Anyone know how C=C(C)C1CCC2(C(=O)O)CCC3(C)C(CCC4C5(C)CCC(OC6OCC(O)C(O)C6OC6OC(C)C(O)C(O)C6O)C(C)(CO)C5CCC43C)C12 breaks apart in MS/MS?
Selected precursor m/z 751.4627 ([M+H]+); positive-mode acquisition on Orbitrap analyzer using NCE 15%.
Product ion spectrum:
455.3532 35 C30H47O3+
437.3427 100 C30H45O2+
279.1084 83 C11H19O8+
243.0871 30 C11H15O6+
203.1799 45 C15H23+
177.1639 67 C13H21+
159.0652 36 C7H11O4+
147.0652 52 C6H11O4+
129.0545 80 C6H9O3+
115.0388 61 C5H7O3+
109.1010 40 C8H13+
85.0282 86 C4H5O2+
